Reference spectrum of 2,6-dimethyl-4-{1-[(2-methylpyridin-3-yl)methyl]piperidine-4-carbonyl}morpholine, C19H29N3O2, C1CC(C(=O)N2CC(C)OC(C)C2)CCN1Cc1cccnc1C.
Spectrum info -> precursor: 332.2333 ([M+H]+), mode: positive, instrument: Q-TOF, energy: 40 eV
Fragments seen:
[106.0659,1.000] [C7H8N+],[108.0815,0.308] [C7H10N+],[217.1346,0.195] [C13H17N2O+],[225.1607,0.148] [C12H21N2O2+],[82.0663,0.143] [C5H8N+],[112.0766,0.140] [C6H10NO+],[116.1078,0.091] [C6H14NO+],[79.0556,0.054] [C6H7+],[93.0581,0.051] [C6H7N+],[189.1393,0.051] [C12H17N2+],[227.1757,0.043] [C12H23N2O2+],[77.0396,0.035] [C6H5+]
Collision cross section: 184.8
